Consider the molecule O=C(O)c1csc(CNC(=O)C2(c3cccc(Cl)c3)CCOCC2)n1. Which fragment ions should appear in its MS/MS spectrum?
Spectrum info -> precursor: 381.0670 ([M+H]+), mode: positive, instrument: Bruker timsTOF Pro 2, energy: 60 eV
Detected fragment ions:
103.055 17 C8H7+
115.055 21 C9H7+
116.062 14 C9H8+
125.016 100 C7H6Cl+
129.070 47 C10H9+
130.078 85 C10H10+
137.016 29 C8H6Cl+
139.031 23 C8H8Cl+
141.070 14 C11H9+
142.078 34 C11H10+
151.031 15 C9H8Cl+
165.047 31
